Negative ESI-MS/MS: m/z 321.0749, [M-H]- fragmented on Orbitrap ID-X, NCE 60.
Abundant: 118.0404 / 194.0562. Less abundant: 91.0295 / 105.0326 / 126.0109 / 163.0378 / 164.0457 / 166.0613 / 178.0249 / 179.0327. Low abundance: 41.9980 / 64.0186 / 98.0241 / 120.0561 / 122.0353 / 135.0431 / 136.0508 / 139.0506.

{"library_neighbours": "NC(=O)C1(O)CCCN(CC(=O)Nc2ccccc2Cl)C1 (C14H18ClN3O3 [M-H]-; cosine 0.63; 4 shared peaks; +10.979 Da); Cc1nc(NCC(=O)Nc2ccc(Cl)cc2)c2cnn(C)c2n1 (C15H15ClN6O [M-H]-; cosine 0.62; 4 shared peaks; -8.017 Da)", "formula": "C14H15ClN4O3", "precursor_ion": "C14H14ClN4O3-", "rdbe": "9", "groups": "amide, methoxy, benzene ring, pyrimidine, aryl chloride", "smiles": "COCc1cc(=O)n(CC(=O)Nc2ccc(Cl)cc2)c(N)n1", "name": "2-[2-AMINO-4-(METHOXYMETHYL)-6-OXO-1,6-DIHYDROPYRIMIDIN-1-YL]-N-(4-CHLOROPHENYL)ACETAMIDE"}
